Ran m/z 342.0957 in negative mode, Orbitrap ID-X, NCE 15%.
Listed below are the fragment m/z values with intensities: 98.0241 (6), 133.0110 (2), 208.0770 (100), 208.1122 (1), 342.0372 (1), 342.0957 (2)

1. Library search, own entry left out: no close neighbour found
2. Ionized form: [M-H]-
3. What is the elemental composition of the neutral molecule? C19H18FNO2S
4. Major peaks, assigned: 98.0241 C4H4NO2-
5. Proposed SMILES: CC(O)(CNC(=O)Cc1ccc(F)cc1)c1cc2ccccc2s1
